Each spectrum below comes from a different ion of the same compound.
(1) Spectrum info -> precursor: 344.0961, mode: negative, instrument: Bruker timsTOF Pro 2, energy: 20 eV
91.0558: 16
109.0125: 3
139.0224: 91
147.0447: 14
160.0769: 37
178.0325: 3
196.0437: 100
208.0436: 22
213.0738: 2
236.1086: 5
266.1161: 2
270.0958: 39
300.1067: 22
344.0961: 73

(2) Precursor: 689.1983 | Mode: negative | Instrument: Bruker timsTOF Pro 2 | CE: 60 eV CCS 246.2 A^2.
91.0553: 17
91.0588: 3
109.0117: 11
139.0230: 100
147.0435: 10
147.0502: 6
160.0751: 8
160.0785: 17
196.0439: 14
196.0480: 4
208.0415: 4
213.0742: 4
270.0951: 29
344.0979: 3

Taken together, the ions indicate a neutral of 345.1034 from 344.0961 as [M-H]-, 345.1028 from 689.1983 as [2M-H]-.
1. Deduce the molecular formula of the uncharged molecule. C18H19NO4S
2. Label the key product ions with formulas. from the [2M-H]- precursor, 270.0951 C16H16NOS-, 196.0439 C9H10NO2S-, 139.0230 C7H7OS-, 109.0117 C6H5S-, 91.0553 C7H7-
3. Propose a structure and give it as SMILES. CN(C(=O)c1cc2c(s1)CCOC2)C(Cc1ccccc1)C(=O)O
